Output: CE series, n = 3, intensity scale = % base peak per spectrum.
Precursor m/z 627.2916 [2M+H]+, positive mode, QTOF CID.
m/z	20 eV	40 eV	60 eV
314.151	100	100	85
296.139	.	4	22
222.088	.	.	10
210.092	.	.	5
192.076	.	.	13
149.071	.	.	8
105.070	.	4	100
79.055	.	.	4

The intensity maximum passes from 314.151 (C17H20N3O3+) at low energy to 105.070 (C8H9+) at high energy.
FRAGMENTS: 314.151 C17H20N3O3+; 296.139 C17H18N3O2+; 222.088 C10H12N3O3+; 192.076 C9H10N3O2+; 105.070 C8H9+
FORMULA: C17H19N3O3
SMILES: O=C(NCC1CC(=O)N(CCc2ccccc2)C1)c1ccon1
NAME: N-{[5-oxo-1-(2-phenylethyl)pyrrolidin-3-yl]methyl}-1,2-oxazole-3-carboxamide
